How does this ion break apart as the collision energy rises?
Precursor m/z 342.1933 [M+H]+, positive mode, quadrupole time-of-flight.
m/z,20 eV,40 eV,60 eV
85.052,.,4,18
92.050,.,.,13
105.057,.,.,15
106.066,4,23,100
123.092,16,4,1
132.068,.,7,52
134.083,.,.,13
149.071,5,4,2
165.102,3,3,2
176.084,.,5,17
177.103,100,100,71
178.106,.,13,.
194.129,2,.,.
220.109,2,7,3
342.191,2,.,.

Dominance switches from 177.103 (C10H13N2O+) to 106.066 (C7H8N+) across the collision energy range.
Q: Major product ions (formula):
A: 177.103 C10H13N2O+, 134.083 C8H10N2+, 132.068 C8H8N2+, 123.092 C7H11N2+, 106.066 C7H8N+, 105.057 C7H7N+, 92.050 C6H6N+
Q: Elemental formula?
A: C18H23N5O2
Q: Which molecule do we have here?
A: 3-{[6-(morpholin-4-yl)pyridin-3-yl]methyl}-1-[1-(pyridin-2-yl)ethyl]urea
Q: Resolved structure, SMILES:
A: CC(NC(=O)NCc1ccc(N2CCOCC2)nc1)c1ccccn1
